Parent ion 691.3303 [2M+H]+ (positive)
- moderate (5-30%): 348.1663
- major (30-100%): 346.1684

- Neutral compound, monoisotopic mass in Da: 345.1608
- Assigned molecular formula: C19H24ClN3O
- Instrument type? Bruker timsTOF Pro 2
- Which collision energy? 20 eV
- CCS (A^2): 279.6
